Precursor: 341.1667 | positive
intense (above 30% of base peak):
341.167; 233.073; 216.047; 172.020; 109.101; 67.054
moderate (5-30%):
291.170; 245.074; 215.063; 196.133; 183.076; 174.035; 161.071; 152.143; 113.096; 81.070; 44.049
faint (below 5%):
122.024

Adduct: [M+H]+
Formula: C17H22F2N2O3
Fragments: 216.047 C9H8F2NO3+; 172.020 C7H4F2NO2+; 109.101 C8H13+
Smiles: O=C(c1ccc(OC(F)F)nc1)N1CCOC2(CCCCCC2)C1
Instrument: Orbitrap ID-X
Collision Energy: NCE 30%
